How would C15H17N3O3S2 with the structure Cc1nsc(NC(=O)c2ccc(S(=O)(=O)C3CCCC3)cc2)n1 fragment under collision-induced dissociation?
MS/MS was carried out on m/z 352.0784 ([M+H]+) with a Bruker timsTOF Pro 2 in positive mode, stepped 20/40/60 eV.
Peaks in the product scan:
121.029|999
352.079|869 (C15H18N3O3S2+)
168.996|531 (C7H5O3S+)
237.059|446 (C12H13O3S+)
284.016|241 (C10H10N3O3S2+)
93.034|134
104.026|118
311.052|104
